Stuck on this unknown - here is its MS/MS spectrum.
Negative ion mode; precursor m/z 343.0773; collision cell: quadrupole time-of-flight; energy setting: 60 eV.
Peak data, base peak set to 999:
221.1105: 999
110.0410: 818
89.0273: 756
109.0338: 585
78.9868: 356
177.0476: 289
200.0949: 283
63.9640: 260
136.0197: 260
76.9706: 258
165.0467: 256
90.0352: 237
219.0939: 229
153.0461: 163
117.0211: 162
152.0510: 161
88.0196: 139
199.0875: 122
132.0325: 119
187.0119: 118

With [M-H]- as the ion type, we get M = 343.0773 + 1.0073 = 344.0846.
10 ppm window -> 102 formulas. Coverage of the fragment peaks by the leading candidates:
C14H17FN2O5S +1.0 ppm, 96%
C13H15F2N4O3P -1.2 ppm, 92%
C16H14FN4O2P +2.1 ppm, 92%
Flag: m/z 63.9640 has no C13H15F2N4O3P-derived formula; C14H17FN2O5S gives O2S-.
Fragments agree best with C14H17FN2O5S, which has 7 rings plus double bonds and a +1.0 ppm error.
Here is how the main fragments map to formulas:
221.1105 C12H14FN2O-, loss of C2H2O4S
177.0476 C9H6FN2O-, loss of C5H10O4S
165.0467 C8H6FN2O-, loss of C6H10O4S
110.0410 C6H5FN-, loss of C8H11NO5S
90.0352 C6H4N-, loss of C8H12FNO5S
89.0273 C6H3N-, loss of C8H13FNO5S
78.9868 CH3O2S-, loss of C13H13FN2O3
76.9706 CHO2S-, loss of C13H15FN2O3
63.9640 O2S-, loss of C14H16FN2O3
Spectrum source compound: CC1(C(=O)O)CCCN1C(=O)c1ccc(F)c(NS(C)(=O)=O)c1, C14H17FN2O5S.
